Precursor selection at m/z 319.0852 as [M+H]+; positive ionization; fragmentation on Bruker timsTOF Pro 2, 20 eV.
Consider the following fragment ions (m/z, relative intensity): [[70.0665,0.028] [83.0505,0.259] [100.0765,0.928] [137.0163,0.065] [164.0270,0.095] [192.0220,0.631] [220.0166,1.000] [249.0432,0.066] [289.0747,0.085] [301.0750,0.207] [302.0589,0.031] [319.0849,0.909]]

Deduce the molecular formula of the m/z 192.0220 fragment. C10H7ClNO+
Detected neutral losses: H2O (water) to 301.0750
Formula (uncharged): C16H15ClN2O3
Give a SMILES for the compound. O=C(Cc1coc(-c2ccc(Cl)cc2)n1)NC1C2COCC21
